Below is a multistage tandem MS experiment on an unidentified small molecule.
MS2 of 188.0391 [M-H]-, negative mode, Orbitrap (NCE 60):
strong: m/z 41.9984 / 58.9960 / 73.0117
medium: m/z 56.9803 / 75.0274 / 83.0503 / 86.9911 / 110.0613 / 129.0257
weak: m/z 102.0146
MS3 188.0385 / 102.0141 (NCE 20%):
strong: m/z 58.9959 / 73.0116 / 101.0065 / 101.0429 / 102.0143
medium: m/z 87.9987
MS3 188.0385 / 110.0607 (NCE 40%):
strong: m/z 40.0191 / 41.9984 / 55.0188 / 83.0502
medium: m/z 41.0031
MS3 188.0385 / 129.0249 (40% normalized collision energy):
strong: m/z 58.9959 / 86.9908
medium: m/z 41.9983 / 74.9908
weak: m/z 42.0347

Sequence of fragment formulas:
C7H10NO3S-, minus C3H4NO2 gives C4H6OS-
C7H10NO3S-, minus CH2O2S gives C6H8NO-
C7H10NO3S-, minus C2H3O2 gives C5H7NOS-
Molecular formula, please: C7H11NO3S. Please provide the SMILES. CC1(C)SCC(C(=O)O)NC1=O.
